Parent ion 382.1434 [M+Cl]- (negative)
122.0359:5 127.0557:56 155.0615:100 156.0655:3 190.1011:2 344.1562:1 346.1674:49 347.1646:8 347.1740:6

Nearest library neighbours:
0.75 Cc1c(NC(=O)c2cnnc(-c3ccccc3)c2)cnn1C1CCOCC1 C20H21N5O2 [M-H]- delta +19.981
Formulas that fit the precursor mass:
C12H22F5N5O (-1.3 ppm), C20H21N5O (-1.8 ppm), C12H22FN7O4 (+6.5 ppm), C10H24F3N7OS (+7.2 ppm), C14H29Cl2F2N3 (+9.6 ppm); 40 CHNOPSFCl formulas within 10 ppm
Elemental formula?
C20H21N5O
Formula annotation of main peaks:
346.1674 C20H20N5O-; 155.0615 C10H7N2-; 122.0359 C5H4N3O-
Neutral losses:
ClH (hydrogen chloride) to 346.1674
What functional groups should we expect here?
amide, benzene ring, pyrazole
2D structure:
Cc1c(NC(=O)c2cnnc(-c3ccccc3)c2)cnn1C1CCCC1
Instrument:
Bruker timsTOF Pro 2
CE:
40 eV
CCS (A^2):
274.9
